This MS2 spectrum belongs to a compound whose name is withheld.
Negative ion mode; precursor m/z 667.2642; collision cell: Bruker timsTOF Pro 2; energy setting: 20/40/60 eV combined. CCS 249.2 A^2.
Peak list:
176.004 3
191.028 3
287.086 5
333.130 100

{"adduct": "[2M-H]-", "formula": "C17H22N2O3S", "smiles": "s1ccc2[nH]c(C(=O)NC3CC(OCC)C34CCOCC4)cc12", "name": "N-{3-ethoxy-7-oxaspiro[3.5]nonan-1-yl}-4H-thieno[3,2-b]pyrrole-5-carboxamide"}
